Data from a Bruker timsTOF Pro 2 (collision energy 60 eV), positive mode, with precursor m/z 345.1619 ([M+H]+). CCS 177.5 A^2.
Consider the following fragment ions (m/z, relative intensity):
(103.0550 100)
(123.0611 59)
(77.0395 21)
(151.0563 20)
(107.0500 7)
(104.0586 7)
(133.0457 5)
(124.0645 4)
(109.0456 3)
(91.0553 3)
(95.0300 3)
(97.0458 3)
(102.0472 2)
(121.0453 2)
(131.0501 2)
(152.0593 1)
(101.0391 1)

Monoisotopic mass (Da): 344.1536. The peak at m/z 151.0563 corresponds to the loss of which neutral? C10H14N2O2. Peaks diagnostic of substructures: 109.0456 = fluorobenzyl. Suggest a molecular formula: C19H21FN2O3. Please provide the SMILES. CNC(=O)COc1ccccc1CNC1CCOc2ccc(F)cc21.
